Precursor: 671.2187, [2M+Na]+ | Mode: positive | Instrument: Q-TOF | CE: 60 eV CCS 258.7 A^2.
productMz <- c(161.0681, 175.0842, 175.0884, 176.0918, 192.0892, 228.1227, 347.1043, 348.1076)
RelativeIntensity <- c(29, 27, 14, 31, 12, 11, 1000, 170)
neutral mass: 324.1144
formula: C15H20N2O4S
groups: lactam; methoxy; sulfonamide; benzene ring
smiles: CN(C1CCN(CC=C)C1=O)S(=O)(=O)c1ccc(OC)cc1
